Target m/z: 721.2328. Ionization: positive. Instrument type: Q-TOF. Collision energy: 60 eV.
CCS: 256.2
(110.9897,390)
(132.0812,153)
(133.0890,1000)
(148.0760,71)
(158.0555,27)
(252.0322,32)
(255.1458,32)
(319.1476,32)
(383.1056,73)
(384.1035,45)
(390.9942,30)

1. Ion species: [2M+H]+
2. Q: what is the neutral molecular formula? C18H20N2O4S
3. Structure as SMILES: COc1ccc(NC(C)=O)cc1S(=O)(=O)N1CCCc2ccccc21
